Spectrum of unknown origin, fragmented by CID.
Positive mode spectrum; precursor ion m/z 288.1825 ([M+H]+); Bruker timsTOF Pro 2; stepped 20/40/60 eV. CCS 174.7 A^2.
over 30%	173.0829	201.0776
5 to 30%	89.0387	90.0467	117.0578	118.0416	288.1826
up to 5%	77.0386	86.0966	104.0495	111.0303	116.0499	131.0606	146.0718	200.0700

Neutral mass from [M+H]+: 288.1825 - 1.0073 = 287.1752 Da.
Note: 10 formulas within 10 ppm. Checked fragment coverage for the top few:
C7H23ClFN9 +1.1 ppm, 43%
C15H21N5O +2.1 ppm, 100%
C13H26N3O2P -3.6 ppm, 15%
C15H29NS2 +3.8 ppm, 45%
No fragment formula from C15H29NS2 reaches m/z 173.0829, yet C15H21N5O explains it as C9H9N4+.
The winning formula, C15H21N5O, shows a +2.1 ppm deviation and RDBE 8.
What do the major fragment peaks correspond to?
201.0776 C10H9N4O+, loss of C5H13N
173.0829 C9H9N4+, loss of C6H13NO
117.0578 C8H7N+, loss of C7H15N4O
90.0467 C7H6+, loss of C8H16N5O
89.0387 C7H5+, loss of C8H17N5O
Which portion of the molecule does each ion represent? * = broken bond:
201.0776 *Cc1ccc(C(=O)Nc2nnc[nH]2)cc1
90.0467 *Cc1ccc(*)cc1
89.0387 *Cc1ccc(*)cc1
Formula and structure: C15H21N5O; C(c1ccc(C(=O)Nc2nnc[nH]2)cc1)N(CC)C(C)C
